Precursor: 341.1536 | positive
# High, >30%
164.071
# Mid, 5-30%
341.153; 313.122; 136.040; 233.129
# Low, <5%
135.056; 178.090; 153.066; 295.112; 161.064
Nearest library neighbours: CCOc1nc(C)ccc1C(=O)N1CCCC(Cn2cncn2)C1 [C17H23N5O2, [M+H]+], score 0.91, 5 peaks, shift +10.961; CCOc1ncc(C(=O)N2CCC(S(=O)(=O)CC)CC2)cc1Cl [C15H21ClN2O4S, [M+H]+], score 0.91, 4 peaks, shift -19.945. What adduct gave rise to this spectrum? [M+H]+. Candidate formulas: C9H21F5N6S (-1.6 ppm), C16H24N2O4S (+1.9 ppm), C13H23ClF2N4O2 (-4.2 ppm), C13H26Cl2N4O2 (+8.9 ppm); 59 CHNOPSFCl formulas within 10 ppm. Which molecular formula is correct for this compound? C16H24N2O4S. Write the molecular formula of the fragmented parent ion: C16H25N2O4S+. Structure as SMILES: CCOc1nc(C)ccc1C(=O)NC1CCCCC1S(C)(=O)=O. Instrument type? Bruker timsTOF Pro 2. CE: 20 eV. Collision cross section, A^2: 177.7.
